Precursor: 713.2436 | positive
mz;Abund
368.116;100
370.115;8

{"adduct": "[2M+Na]+", "formula": "C16H19N5O2S", "instrument": "Bruker timsTOF Pro 2", "collision_energy": "stepped 20/40/60 eV", "ccs": "250.1"}
